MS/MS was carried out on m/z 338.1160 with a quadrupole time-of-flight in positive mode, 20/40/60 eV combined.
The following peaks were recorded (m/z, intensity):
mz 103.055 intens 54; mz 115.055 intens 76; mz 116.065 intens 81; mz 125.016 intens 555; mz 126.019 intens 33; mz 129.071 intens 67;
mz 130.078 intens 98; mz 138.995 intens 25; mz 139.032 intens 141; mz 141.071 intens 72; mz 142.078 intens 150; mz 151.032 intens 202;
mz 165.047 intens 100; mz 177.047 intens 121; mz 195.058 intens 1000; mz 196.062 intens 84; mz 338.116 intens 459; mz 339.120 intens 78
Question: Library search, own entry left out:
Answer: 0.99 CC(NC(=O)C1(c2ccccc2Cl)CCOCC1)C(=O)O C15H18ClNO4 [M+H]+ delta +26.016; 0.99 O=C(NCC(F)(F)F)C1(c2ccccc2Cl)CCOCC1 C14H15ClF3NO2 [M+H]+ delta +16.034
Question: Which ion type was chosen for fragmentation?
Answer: [M+H]+
Question: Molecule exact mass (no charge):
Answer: 337.1081
Question: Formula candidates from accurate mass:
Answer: C10H20ClN7O2S (-0.1 ppm), C18H15F4NO (-0.8 ppm), C17H20ClNO4 (+1.9 ppm), C21H14F3N (+2.6 ppm), C11H15N9O2S (+5.3 ppm); 67 CHNOPSFCl formulas within 10 ppm
Question: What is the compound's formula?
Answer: C17H20ClNO4
Question: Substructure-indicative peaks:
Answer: 125.016 = chlorobenzyl
Question: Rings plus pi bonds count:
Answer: 8
Question: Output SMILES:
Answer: O=C(O)C1CCN(C(=O)C2(c3ccccc3Cl)CCOCC2)C1
Question: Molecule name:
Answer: 1-[4-(2-chlorophenyl)oxane-4-carbonyl]pyrrolidine-3-carboxylic acid
